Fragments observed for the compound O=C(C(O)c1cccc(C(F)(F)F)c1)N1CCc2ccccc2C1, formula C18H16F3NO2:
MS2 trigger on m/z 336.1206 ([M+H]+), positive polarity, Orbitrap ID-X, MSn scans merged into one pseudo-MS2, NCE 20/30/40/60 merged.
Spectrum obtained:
132.0808 [1.00] 117.0573 [0.26] 159.0419 [0.22] 290.1154 [0.18] 105.0699 [0.16] 117.0700 [0.08] 90.0463 [0.07] 115.0543 [0.06] 112.0214 [0.05] 130.0653 [0.05] 89.0386 [0.05] 103.0543 [0.05] 91.0542 [0.04] 186.0525 [0.04] 79.0541 [0.04]
